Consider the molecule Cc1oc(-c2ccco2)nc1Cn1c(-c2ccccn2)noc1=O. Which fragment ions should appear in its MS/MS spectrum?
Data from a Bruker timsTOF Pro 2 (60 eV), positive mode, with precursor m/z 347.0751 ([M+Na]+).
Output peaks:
162.0575 10
162.0537 10
162.0487 10
156.0787 16
153.0509 6
137.0609 8
135.0895 8
117.0585 9 C8H7N+
105.0683 5
94.0294 100 C5H4NO+
69.0352 5 C4H5O+
Collision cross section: 176.9
